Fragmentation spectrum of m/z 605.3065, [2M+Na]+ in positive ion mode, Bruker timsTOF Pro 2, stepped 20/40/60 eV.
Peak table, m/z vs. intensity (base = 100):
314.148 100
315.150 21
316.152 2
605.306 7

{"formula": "C15H21N3O3", "precursor_ion": "C30H42N6NaO6+", "fragments": "314.148 C15H21N3NaO3+"}
